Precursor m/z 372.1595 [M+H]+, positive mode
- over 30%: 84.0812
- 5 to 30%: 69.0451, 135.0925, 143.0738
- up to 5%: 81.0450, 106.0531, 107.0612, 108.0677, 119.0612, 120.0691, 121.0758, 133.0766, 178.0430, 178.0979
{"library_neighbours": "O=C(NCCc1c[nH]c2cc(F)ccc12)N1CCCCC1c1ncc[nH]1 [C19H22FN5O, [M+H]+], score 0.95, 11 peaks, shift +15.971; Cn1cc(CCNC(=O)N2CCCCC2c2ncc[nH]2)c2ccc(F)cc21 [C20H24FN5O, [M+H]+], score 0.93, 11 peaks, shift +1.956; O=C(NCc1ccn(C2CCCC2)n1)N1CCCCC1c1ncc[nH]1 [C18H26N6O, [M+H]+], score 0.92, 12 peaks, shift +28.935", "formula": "C19H22ClN5O", "rdbe": "11", "groups": "urea; benzene ring; indole; piperidine; imidazole; aryl chloride", "smiles": "O=C(NCCc1c[nH]c2ccc(Cl)cc12)N1CCCCC1c1ncc[nH]1", "instrument": "Bruker timsTOF Pro 2", "collision_energy": "60 eV", "ccs": "180.8"}
